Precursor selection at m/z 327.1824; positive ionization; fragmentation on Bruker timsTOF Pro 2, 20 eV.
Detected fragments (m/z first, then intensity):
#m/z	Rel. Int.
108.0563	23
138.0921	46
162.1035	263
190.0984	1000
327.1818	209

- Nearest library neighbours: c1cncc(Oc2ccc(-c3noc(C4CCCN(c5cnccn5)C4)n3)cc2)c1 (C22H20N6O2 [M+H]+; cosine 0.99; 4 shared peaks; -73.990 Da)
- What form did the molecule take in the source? [M+H]+
- State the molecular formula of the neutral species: C18H22N4O2
- Fragmentation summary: 190.0984 C10H12N3O+; 162.1035 C9H12N3+; 138.0921 C8H12NO+
- Connectivity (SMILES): COc1ccccc1N(C)C(=O)C1CCN(c2ncccn2)CC1
- What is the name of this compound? N-(2-methoxyphenyl)-N-methyl-1-(pyrimidin-2-yl)piperidine-4-carboxamide
